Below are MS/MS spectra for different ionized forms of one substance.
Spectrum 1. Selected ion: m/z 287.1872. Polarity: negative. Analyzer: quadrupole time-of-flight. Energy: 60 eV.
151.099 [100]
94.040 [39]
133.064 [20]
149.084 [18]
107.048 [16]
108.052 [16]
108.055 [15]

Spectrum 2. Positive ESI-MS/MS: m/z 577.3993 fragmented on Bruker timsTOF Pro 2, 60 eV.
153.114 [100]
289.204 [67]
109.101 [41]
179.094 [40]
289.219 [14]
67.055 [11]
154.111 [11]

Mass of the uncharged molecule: 288.1945 from 287.1872 as [M-H]-, 288.1960 from 577.3993 as [2M+H]+.
Determine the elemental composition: C16H24N4O. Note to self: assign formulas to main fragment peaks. from the [M-H]- precursor, 151.099 C7H11N4-, 149.084 C7H9N4-, 108.055 C5H6N3-, 94.040 C4H4N3-. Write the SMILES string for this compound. O=C(C1CCC2CC2CC1)N1CCC(c2nnc[nH]2)CC1.
